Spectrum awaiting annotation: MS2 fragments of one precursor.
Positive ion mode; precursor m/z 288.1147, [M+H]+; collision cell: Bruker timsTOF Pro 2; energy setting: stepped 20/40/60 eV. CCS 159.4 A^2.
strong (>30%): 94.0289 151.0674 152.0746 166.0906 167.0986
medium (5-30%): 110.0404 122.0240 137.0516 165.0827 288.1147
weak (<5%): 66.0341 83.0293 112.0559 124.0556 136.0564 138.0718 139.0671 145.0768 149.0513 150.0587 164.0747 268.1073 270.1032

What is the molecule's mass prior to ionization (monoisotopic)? 287.1070. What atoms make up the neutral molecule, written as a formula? C15H14FN3O2. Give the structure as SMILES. CN1CCN(C(=O)c2ncccc2O)c2ccc(F)cc21.
